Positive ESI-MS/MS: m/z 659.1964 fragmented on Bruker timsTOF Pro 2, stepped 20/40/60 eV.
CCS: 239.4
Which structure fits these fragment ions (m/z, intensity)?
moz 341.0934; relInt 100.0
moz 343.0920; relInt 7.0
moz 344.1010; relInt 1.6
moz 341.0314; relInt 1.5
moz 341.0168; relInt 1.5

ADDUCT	[2M+Na]+
FORMULA	C16H18N2O3S
PRECURSOR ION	C32H36N4NaO6S2+
RDBE	9
